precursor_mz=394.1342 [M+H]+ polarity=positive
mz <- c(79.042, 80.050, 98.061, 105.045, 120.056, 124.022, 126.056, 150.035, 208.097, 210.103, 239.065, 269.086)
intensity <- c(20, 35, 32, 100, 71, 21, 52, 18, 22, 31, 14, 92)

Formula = C20H19N5O2S
Fragments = 269.086 C14H13N4S+; 126.056 C6H8NO2+; 80.050 C5H6N+
Groups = imide, thioether, benzene ring, pyridine
Name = 1-(2-{[4-(4-methylphenyl)-5-(pyridin-4-yl)-4H-1,2,4-triazol-3-yl]sulfanyl}ethyl)pyrrolidine-2,5-dione
Smiles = Cc1ccc(-n2c(SCCN3C(=O)CCC3=O)nnc2-c2ccncc2)cc1
Instrument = Bruker timsTOF Pro 2
Collision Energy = 60 eV
Ccs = 197.7
